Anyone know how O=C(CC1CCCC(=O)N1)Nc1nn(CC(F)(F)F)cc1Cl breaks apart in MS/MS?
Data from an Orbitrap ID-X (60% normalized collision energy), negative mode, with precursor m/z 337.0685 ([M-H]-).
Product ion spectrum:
m/e = 94.009; 96.045; 114.994; 122.015; 141.981; 157.992; 177.998; 198.004
Int. = 9; 14; 100; 20; 47; 20; 27; 13
ion = -; C5H6NO-; -; -; C4HClN3O-; -; C5H3ClF2N3-; C5H4ClF3N3-
